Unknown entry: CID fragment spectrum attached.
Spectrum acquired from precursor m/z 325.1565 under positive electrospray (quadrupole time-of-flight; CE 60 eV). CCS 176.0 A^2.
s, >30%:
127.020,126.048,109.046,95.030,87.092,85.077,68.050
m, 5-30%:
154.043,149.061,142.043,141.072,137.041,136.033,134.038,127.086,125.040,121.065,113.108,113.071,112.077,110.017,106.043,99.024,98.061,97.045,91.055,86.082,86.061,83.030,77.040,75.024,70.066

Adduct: [M+H]+
Neutral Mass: 324.1485
Fragments: 127.020 C6H4FO2+; 87.092 C4H11N2+; 68.050 C4H6N+
Diagnostic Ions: 109.046 = fluorobenzyl
Formula: C16H21FN2O4
Smiles: COc1ccc(OC(C)C(=O)N2CCN(C(C)=O)CC2)cc1F
